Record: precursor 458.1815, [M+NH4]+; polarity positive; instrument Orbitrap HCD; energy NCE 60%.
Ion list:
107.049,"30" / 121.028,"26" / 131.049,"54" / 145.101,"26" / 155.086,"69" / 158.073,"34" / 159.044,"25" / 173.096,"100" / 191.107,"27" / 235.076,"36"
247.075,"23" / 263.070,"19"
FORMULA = C24H24O8
GROUPS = ester; lactone; phenol; methoxy; benzene ring; epoxide
NAME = Butyrolactone III
SMILES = COC(=O)C1(Cc2ccc(O)c(CC3OC3(C)C)c2)OC(=O)C(O)=C1c1ccc(O)cc1
